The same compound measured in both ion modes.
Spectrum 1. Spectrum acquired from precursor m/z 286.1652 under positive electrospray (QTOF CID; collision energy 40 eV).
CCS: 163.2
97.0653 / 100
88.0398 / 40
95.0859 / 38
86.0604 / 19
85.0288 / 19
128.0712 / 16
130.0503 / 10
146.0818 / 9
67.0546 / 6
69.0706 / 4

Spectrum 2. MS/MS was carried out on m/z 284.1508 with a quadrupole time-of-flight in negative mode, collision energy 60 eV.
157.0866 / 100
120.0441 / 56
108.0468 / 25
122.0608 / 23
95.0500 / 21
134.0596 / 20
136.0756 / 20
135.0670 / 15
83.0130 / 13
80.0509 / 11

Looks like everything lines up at 285.1579 from 286.1652 as [M+H]+, 285.1581 from 284.1508 as [M-H]- neutral.
FORMULA	C14H23NO5
FRAGMENTS	from the [M-H]- precursor, 157.0866 C8H13O3-, 122.0608 C7H8NO-, 108.0468 C6H6NO-, 95.0500 C6H7O-, 83.0130 C4H3O2-
SMILES	C1(C)C(C)OC(C)C1C(=O)N1CCOC(CC(=O)O)C1
